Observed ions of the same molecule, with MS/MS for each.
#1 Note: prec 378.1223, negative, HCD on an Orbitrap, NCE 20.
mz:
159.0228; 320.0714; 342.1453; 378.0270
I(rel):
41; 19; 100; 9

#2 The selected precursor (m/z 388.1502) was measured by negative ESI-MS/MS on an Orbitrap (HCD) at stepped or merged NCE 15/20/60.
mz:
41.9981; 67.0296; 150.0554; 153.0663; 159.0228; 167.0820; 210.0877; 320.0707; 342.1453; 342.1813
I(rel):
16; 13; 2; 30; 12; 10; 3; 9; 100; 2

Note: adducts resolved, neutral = 343.1529 from 378.1223 as [M+Cl]-; 343.1520 from 388.1502 as [M+HCOO]-.
Formula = C18H21N3O4
Fragments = from the [M+Cl]- precursor, 342.1453 C18H20N3O4-
Smiles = O=C(CN1C(=O)NC2(CCCC2)C1=O)NC1c2ccccc2CC1O
